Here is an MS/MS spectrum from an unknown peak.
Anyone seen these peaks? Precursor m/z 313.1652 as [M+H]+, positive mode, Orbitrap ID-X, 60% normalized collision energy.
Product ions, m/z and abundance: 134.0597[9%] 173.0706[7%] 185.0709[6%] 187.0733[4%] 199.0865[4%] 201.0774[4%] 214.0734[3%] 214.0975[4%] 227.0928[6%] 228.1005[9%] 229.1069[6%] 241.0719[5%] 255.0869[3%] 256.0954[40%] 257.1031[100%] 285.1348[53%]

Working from [M+H]+: M = 313.1652 - 1.0073 = 312.1579 Da.
Only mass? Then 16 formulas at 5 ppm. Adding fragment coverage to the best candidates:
C9H24N6O4S -0.2 ppm, 96%
C17H28OS2 -0.7 ppm, 84%
C13H25FO7 -1.6 ppm, 84%
C17H20N4O2 -2.2 ppm, 100%
C9H22ClFN8O -3.2 ppm, 87%
Of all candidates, C17H20N4O2 explains the product ions best (-2.2 ppm, RDBE 10).
Observed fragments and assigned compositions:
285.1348 C15H17N4O2+, loss of ethylene (C2H4)
257.1031 C13H13N4O2+, loss of C4H8
256.0954 C13H12N4O2+, loss of C4H9
229.1069 C12H13N4O+, loss of C5H8O
227.0928 C12H11N4O+, loss of C5H10O
Structure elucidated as CCOc1ccc(-n2nc3c(OCC)nnc(C)c3c2C)cc1; its formula is C17H20N4O2.
